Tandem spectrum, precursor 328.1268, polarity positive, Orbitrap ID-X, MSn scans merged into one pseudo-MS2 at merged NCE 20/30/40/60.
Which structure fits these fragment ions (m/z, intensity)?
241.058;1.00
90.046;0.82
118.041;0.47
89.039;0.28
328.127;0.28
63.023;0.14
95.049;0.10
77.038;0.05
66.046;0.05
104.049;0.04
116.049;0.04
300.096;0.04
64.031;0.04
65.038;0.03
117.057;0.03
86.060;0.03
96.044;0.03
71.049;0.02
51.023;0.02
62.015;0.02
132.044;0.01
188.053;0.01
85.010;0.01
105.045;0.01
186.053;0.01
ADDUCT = [M+H]+
FORMULA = C15H16F3N3O2
SMILES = FC(F)(F)Cc1noc(-c2cccc(CNC3CCOC3)c2)n1
